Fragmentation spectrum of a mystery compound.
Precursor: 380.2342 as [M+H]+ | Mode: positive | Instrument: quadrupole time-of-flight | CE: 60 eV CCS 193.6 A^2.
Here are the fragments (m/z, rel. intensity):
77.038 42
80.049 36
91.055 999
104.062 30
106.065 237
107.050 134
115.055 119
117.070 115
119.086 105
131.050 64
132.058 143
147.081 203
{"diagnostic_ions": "77.038 = phenyl", "formula": "C23H29N3O2", "rdbe": "11", "smiles": "COc1ccccc1C1(C(=O)NC2CCN(C(C)c3ccncc3)CC2)CC1"}
